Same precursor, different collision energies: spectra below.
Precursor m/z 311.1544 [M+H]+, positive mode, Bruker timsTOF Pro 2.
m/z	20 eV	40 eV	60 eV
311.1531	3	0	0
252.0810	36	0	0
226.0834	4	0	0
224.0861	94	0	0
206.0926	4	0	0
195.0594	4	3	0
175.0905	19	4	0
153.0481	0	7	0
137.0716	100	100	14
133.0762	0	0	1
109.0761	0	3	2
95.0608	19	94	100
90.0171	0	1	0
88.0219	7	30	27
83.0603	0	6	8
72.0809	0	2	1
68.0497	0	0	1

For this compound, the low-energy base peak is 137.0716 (C7H9N2O+) and the high-energy base peak is 95.0608 (C5H7N2+).
Question: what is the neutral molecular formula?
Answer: C14H22N4O2S
Question: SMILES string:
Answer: c1(CCC(=O)N2CSCC2C(=O)N(C)CC)cnn(C)c1
